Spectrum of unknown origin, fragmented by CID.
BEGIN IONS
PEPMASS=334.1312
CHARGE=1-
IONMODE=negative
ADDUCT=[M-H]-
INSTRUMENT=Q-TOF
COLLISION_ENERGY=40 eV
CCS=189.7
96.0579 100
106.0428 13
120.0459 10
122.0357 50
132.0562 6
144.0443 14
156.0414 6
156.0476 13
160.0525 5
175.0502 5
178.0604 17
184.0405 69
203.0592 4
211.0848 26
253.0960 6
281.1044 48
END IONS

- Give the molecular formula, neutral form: C18H17N5O2
- Predicted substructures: amide; nitrile; benzene ring; pyrazole
- 2D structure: Cc1cc(NC(=O)Cc2coc(-c3ccccc3)n2)n(CCC#N)n1
